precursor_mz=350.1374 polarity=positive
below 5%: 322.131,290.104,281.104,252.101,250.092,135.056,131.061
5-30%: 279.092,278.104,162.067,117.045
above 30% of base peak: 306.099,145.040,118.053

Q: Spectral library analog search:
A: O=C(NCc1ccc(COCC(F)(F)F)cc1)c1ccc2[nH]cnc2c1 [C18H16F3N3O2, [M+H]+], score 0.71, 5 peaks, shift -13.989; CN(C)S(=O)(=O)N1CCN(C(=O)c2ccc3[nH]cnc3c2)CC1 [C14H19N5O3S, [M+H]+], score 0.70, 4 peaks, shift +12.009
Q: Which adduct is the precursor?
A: [M+H]+
Q: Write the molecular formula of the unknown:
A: C17H15N7O2
Q: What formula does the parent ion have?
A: C17H16N7O2+
Q: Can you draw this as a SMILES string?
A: COc1ccc(NC(=O)c2ccc3nccn3c2)cc1-n1nnnc1C
Q: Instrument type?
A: Bruker timsTOF Pro 2
Q: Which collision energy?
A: 40 eV
